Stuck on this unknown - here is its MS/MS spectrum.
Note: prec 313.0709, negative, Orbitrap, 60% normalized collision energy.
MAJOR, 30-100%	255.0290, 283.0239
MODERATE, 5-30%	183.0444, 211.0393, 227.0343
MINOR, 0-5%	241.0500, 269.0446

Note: [M-H]- assumed; M = 313.0709 + 1.0073 = 314.0782 Da.
We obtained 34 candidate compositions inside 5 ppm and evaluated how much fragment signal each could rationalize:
C9H15F5O6 -2.2 ppm, 97%
C17H14O6 -2.7 ppm, 100%
C8H16FN4O6P -3.1 ppm, 100%
C9H16ClFN4O5 -3.7 ppm, 97%
Rather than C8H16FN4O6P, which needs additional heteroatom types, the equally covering C17H14O6 is selected (-2.7 ppm, RDBE 11).
Annotated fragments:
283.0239 C15H7O6-, loss of C2H6
255.0290 C14H7O5-, loss of C3H6O
Q: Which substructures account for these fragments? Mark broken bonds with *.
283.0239 *Oc1ccc(-c2oc3cc(O)cc(O)c3c(=O)c2O*)cc1
Chemical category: Flavonoids
Detected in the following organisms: Tanacetum microphyllum, Agnorhiza bolanderi, among others
The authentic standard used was Ermanin, C17H14O6, SMILES COc1ccc(-c2oc3cc(O)cc(O)c3c(=O)c2OC)cc1.
